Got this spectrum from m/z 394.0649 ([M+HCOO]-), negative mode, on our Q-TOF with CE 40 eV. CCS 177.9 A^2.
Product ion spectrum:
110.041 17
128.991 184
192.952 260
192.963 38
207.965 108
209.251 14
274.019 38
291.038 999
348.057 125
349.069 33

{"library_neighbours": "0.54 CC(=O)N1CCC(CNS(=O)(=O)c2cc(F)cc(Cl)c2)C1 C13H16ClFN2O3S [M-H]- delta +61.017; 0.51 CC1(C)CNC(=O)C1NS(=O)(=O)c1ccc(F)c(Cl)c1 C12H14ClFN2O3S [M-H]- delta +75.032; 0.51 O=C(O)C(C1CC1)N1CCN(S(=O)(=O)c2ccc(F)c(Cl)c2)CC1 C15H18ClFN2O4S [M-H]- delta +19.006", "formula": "C13H17ClFN3O3S", "precursor_ion": "C14H18ClFN3O5S-", "fragments": "348.057 C13H16ClFN3O3S-; 291.038 C11H13ClFN2O2S-; 207.965 C6H4ClFNO2S-; 128.991 C6H3ClF-", "smiles": "CNC(=O)NC1CCCN(S(=O)(=O)c2ccc(F)c(Cl)c2)C1"}
